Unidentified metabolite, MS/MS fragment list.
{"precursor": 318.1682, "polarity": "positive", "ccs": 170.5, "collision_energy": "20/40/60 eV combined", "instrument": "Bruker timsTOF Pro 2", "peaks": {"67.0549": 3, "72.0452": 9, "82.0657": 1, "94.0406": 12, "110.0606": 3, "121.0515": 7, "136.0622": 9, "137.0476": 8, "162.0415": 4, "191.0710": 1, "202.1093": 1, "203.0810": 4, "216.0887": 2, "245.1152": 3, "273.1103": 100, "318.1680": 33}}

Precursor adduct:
[M+H]+
Molecular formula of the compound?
C14H19N7O2
Substructures:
aniline nitrogen; urea; piperidine; pyrimidine
Q: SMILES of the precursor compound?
CN(C)C(=O)N1CCC(c2nc(-c3nccc(N)n3)no2)CC1
